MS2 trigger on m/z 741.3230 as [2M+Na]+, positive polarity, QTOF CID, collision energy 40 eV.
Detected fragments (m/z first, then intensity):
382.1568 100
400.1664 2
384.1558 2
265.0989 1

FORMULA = C19H25N3O2S
SMILES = Cc1nn(CC2CCCC2)c(C)c1S(=O)(=O)N1CCc2ccccc21
